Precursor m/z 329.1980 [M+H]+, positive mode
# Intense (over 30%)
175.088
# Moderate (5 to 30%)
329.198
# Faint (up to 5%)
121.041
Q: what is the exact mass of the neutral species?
328.1899
What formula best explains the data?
C18H24N4O2
Structure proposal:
O=C1CCC(NC(=O)c2ccc(NCC3CC3)nc2)C(C2CC2)N1
Instrument:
Bruker timsTOF Pro 2
CE:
20 eV
Collision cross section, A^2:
192.9
